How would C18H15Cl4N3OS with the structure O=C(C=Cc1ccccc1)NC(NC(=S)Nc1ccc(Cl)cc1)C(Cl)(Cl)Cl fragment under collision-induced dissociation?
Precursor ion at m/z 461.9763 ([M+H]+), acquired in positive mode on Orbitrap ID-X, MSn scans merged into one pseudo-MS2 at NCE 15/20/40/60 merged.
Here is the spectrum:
51.023 / 0.259, 53.039 / 0.032, 59.990 / 0.037, 77.038 / 0.466, 93.057 / 0.089, 95.049 / 0.518,
102.046 / 0.031, 103.054 / 0.918, 105.045 / 0.086, 128.026 / 0.098, 129.010 / 0.034, 131.049 / 1.000,
148.076 / 0.189, 169.983 / 0.079, 187.009 / 0.205, 317.051 / 0.056
